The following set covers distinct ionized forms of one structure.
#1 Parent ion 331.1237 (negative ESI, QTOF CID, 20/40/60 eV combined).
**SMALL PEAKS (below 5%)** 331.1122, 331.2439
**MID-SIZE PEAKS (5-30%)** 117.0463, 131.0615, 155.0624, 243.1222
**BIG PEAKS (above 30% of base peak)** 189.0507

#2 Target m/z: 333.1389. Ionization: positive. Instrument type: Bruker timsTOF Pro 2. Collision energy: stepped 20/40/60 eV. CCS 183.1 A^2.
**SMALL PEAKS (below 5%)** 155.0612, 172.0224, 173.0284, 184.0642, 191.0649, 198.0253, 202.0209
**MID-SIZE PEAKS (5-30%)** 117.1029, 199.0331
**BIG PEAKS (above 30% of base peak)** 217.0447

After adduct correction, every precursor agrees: 332.1310 from 331.1237 as [M-H]-; 332.1316 from 333.1389 as [M+H]+.
Formula	C16H20N4O2S
Fragments	from the [M-H]- precursor, 189.0507 C10H9N2S-
Smiles	Cc1cc(-c2ncccc2NC(=O)NC(C)C(=O)N(C)C)cs1
